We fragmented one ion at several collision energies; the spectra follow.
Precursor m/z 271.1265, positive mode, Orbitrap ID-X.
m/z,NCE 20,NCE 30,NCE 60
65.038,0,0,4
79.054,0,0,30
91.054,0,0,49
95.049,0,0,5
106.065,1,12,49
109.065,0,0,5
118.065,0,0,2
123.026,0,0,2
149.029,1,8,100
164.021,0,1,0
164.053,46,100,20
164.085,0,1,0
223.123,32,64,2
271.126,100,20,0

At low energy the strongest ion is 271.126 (C16H19N2S+), but at high energy 149.029 (C8H7NS+) outgrows it.
Precursor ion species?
[M+H]+
Which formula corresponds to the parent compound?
C16H18N2S
SMILES:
c1cc(N=C(Nc2ccc(C)cc2)SC)ccc1C
